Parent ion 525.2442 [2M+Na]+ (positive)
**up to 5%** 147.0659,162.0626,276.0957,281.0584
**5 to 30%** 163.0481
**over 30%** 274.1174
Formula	C12H17N3O3
Fragments	274.1174 C12H17N3NaO3+
Rdbe	6
Smiles	CCn1cc(C(=O)NC2(C(=O)O)CCCC2)cn1
Instrument	Bruker timsTOF Pro 2
Collision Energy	40 eV
Ccs	234.1
